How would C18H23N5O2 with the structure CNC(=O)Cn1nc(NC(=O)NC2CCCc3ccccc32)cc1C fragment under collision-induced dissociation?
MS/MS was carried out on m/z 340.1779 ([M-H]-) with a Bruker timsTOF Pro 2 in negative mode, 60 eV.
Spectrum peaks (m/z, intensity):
TALL at m/z 95.0491, 108.0571 [C5H6N3-].
MEDIUM at m/z 81.0454 [C4H5N2-], 106.0400 [C5H4N3-], 110.0731 [C5H8N3-].
SHORT at m/z 96.0566 [C4H6N3-].
Collision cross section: 193.1
